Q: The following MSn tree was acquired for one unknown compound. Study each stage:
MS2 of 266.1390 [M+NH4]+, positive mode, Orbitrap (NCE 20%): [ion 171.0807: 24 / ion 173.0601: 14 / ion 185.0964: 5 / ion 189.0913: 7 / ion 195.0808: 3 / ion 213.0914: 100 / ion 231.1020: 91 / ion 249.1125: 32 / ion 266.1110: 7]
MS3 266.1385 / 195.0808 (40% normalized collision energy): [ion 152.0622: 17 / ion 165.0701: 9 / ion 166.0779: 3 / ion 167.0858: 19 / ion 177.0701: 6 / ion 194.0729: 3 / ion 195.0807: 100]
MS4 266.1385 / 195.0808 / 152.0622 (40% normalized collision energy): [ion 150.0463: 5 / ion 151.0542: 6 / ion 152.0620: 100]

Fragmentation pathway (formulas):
C14H20NO4+, minus H9NO3 gives C14H11O+, minus C2H3O gives C12H8+
1. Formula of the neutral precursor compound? C14H16O4
2. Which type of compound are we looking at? 2-benzopyrans
3. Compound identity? 3-(4-Oxopentyl)-8-hydroxy-3,4-dihydro-1H-2-benzopyran-1-one
4. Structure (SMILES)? CC(=O)CCCC1Cc2cccc(O)c2C(=O)O1
